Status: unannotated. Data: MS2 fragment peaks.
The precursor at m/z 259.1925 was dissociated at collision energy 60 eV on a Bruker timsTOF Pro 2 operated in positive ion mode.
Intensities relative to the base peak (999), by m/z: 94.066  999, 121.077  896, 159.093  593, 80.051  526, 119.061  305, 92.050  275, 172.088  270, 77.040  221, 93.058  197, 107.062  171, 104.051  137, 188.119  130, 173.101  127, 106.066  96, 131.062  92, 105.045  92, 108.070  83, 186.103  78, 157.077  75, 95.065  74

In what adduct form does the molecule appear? [M+H]+
Determine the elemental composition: C15H22N4
Structure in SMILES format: CN(C)C1CN(c2nc(C3CC3)nc3c2CCC3)C1
What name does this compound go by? 1-{2-cyclopropyl-5H,6H,7H-cyclopenta[d]pyrimidin-4-yl}-N,N-dimethylazetidin-3-amine
